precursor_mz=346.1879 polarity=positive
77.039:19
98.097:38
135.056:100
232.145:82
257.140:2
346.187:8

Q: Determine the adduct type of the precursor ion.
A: [M+H]+
Q: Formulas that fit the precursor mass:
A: C17H23N5O3 (+1.5 ppm), C15H28N3O4P (-3.2 ppm), C12H23F4N5O2 (+5.3 ppm); 37 CHNOPSFCl formulas within 10 ppm
Q: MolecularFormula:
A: C17H23N5O3
Q: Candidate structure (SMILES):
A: COCc1nc(C2CCCCCN2C(=O)c2cc(C3CC3)[nH]n2)no1
Q: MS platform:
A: Bruker timsTOF Pro 2
Q: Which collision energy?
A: stepped 20/40/60 eV
Q: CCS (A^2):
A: 184.7
